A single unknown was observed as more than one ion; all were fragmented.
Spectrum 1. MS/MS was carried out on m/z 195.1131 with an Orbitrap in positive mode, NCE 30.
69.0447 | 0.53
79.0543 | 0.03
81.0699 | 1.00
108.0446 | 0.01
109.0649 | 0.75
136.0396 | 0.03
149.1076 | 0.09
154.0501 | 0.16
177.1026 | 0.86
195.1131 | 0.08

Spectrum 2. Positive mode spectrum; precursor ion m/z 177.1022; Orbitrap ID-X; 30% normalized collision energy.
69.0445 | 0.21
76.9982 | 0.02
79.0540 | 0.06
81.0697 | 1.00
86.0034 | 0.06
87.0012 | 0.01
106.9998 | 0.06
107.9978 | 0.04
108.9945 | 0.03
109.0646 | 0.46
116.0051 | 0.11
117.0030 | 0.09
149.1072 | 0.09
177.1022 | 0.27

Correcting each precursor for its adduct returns 194.1058 from 195.1131 as [M+H]+, 194.1055 from 177.1022 as [M+H-H2O]+.
FORMULA	C10H14N2O2
FRAGMENTS	from the [M+H-H2O]+ precursor, 149.1072 C9H13N2+, 109.0646 C7H9O+, 81.0697 C6H9+, 79.0540 C6H7+, 69.0445 C3H5N2+
NAME	2-(1H-pyrazol-1-yl)cyclohexane-1-carboxylic acid
SMILES	O=C(O)C1CCCCC1n1cccn1
